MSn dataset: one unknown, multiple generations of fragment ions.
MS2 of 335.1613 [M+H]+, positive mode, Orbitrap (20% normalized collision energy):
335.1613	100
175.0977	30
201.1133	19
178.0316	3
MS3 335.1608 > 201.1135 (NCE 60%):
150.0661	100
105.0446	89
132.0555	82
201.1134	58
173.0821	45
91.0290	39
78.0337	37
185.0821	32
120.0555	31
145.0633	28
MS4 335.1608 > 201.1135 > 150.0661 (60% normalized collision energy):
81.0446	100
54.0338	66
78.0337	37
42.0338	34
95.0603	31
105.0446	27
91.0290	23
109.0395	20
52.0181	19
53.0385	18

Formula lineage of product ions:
C18H19N6O+ -(C7H6N2O)-> C11H13N4+
{"formula": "C18H18N6O", "smiles": "Cc1cc2c(N3CCN(c4nc5ccccc5o4)CC3)nccn2n1"}
